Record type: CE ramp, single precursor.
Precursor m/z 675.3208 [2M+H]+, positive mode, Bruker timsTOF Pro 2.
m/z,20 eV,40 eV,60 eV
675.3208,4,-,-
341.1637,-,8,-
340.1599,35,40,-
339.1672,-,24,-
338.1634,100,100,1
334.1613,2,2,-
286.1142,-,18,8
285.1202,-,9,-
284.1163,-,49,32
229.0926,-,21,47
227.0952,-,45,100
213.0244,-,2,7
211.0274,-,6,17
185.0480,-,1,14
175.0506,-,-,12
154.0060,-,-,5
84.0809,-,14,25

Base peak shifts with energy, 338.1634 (C17H25ClN3O2+) first, then 227.0952 (C11H16ClN2O+) at the top of the ramp.
{"formula": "C17H24ClN3O2", "smiles": "CC(C)N(C)C(=O)c1ccc(Cl)c(NC(=O)CNCC2CC2)c1"}
